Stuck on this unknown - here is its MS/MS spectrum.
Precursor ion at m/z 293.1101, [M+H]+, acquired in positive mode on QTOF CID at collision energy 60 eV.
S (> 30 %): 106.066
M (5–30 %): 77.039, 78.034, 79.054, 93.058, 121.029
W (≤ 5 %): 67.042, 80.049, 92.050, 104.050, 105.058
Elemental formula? C15H14F2N2O2
Deduced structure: C(CNC(=O)c1ccc(OC(F)F)cc1)c1cccnc1
